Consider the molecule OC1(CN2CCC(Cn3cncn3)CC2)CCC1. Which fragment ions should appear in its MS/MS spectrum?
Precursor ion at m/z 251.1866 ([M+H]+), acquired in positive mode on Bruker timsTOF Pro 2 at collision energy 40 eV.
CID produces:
strong (>30%): 98.0974 136.1130
medium (5-30%): 79.0555 81.0711 94.0667 95.0865 108.0817 121.0896 134.0972 135.1055 154.1236 164.1442 182.1547 205.1451
weak (<5%): 77.0399 91.0554 93.0710 96.0820 105.0712 120.0816
